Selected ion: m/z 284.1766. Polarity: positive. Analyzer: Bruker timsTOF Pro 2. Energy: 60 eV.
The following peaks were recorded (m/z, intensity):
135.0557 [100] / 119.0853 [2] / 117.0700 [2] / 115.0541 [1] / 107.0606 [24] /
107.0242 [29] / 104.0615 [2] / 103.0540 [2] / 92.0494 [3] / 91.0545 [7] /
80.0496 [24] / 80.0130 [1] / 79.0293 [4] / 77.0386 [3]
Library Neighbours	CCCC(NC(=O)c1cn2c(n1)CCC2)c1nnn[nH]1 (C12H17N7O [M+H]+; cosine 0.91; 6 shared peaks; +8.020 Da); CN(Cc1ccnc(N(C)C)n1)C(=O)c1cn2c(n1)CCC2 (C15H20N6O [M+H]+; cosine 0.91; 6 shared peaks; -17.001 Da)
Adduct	[M+H]+
Neutral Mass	283.1685
Formula	C17H21N3O
Fragments	135.0557 C7H7N2O+; 107.0606 C6H7N2+; 107.0242 C5H3N2O+
Diagnostic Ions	91.0545 = benzyl/tropylium; 77.0386 = phenyl
Groups	amide; benzene ring; imidazole
Smiles	Cc1ccccc1CCN(C)C(=O)c1cn2c(n1)CCC2
Name	N-methyl-N-[2-(2-methylphenyl)ethyl]-5H,6H,7H-pyrrolo[1,2-a]imidazole-2-carboxamide
